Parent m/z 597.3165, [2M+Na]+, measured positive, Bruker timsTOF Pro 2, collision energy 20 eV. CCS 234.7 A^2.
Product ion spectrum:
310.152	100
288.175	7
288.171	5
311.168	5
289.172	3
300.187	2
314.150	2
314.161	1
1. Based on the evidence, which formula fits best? C16H21N3O2
